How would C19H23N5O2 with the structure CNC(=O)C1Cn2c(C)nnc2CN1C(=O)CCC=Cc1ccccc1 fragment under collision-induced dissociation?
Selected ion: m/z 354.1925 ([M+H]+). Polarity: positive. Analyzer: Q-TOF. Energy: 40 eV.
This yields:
[84.056, 2] [C3H6N3+] [91.054, 6] [C7H7+] [96.056, 41] [C4H6N3+] [101.071, 8] [C4H9N2O+] [113.071, 3] [C5H9N2O+] [115.054, 15] [C9H7+] [117.070, 100] [C9H9+] [125.082, 9] [C5H9N4+] [137.082, 37] [C6H9N4+] [139.098, 3] [C6H11N4+] [165.077, 17] [C7H9N4O+] [170.097, 4] [C12H12N+] [179.093, 2] [C8H11N4O+] [196.120, 18] [C8H14N5O+] [259.145, 5] [C15H19N2O2+] [311.151, 4] [C17H19N4O2+]
